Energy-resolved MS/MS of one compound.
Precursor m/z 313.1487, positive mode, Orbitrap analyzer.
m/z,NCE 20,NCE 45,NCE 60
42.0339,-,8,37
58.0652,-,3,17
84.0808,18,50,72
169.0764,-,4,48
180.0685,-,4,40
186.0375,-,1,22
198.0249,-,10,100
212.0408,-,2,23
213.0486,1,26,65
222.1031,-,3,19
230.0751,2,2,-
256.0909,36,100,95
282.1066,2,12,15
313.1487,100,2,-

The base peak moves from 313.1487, C17H21N4S+, at the lowest energy to 198.0249, C11H6N2S+, at the highest.
1. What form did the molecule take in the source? [M+H]+
2. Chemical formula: C17H20N4S
3. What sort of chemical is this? Organoheterocyclic compounds > Benzodiazepines
4. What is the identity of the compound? olanzapine
5. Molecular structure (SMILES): Cc1cc2c(s1)Nc1ccccc1N=C2N1CCN(C)CC1
